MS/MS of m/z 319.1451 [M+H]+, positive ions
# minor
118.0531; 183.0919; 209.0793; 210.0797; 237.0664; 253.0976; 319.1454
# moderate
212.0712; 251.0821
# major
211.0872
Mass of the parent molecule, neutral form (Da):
318.1368
Which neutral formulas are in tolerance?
C8H21F2N6O3P (-0.8 ppm), C20H18N2O2 (+3.1 ppm), C12H23ClN6S (-4.8 ppm), C15H24FO4P (-5.7 ppm), C11H24ClFN2O5 (+6.4 ppm); 45 CHNOPSFCl formulas within 10 ppm
Neutral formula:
C20H18N2O2
Label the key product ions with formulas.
251.0821 C15H11N2O2+; 211.0872 C13H11N2O+; 210.0797 C13H10N2O+
Which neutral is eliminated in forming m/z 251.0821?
C5H8
Predicted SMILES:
O=C(CC1C=CCC1)Nc1ccc(-c2nc3ccccc3o2)cc1
Instrument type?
Bruker timsTOF Pro 2
CE:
40 eV
CCS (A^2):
184.7
